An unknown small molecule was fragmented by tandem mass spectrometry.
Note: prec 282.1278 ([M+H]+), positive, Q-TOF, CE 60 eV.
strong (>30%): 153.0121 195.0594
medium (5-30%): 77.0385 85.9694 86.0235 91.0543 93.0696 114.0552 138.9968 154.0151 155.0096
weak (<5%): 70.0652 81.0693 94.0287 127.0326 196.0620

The [M+H]+ assignment implies a neutral mass of 282.1278 - 1.0073 = 281.1205 Da.
20 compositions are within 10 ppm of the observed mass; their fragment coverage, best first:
C13H19N3O2S +2.6 ppm, 91%
C11H21FNO4P +4.6 ppm, 80%
C12H21ClFNO3 +4.0 ppm, 77%
C8H20ClN7S +5.6 ppm, 76%
The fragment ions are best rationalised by C13H19N3O2S (delta +2.6 ppm, RDBE 6).
Proposed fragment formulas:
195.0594 C9H11N2OS+, loss of C4H9NO
153.0121 C6H5N2OS+, loss of C7H15NO
138.9968 C5H3N2OS+, loss of C8H17NO
127.0326 C5H7N2S+, loss of C8H13NO2
114.0552 C5H8NO2+, loss of C8H12N2S
94.0287 C5H4NO+, loss of C8H16N2OS
86.0235 C3H4NO2+, loss of C10H16N2S
70.0652 C4H8N+, loss of C9H12N2O2S; pyrrolinium (proline/pyrrolidine immonium)
Record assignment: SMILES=CC1CCc2nc(NC(=O)N3CCC(O)C3)sc2C1; formula=C13H19N3O2S
